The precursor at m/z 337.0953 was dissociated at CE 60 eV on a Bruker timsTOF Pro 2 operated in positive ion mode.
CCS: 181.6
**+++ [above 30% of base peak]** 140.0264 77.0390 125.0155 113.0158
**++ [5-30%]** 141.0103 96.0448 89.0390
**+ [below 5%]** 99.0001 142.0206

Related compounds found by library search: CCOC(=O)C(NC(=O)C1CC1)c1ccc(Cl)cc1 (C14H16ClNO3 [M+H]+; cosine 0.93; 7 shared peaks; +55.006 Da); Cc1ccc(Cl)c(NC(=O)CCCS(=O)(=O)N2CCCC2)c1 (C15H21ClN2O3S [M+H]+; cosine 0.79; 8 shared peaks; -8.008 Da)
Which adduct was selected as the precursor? [M+H]+
Predicted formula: C16H17ClN2O4
Motif-indicating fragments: 125.0155 = chlorobenzyl, 77.0390 = phenyl
Give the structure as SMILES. CCOC(=O)C(NC(=O)Cc1cc(C)on1)c1ccc(Cl)cc1
